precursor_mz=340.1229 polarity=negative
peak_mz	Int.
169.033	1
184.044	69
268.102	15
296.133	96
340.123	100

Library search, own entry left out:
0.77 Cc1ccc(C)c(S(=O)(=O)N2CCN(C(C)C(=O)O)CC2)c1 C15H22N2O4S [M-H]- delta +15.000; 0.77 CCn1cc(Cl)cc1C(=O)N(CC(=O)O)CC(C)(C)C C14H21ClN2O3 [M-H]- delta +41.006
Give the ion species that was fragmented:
[M-H]-
Neutral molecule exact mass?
341.1297
Possible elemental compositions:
C16H21ClFN3O2 (-1.3 ppm), C16H23NO5S (+1.4 ppm), C19H20ClN3O (+2.0 ppm), C14H20ClF4N3 (+5.8 ppm); 54 CHNOPSFCl formulas within 10 ppm
Molecular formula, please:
C16H23NO5S
Unsaturation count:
6
functional_groups:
carboxylic acid; alcohol; sulfonamide; benzene ring
Translate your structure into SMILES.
Cc1ccc(S(=O)(=O)NCCCC2(O)CCC2)c(C)c1C(=O)O
MS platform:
Bruker timsTOF Pro 2
Which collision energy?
20 eV
CCS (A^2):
172.6
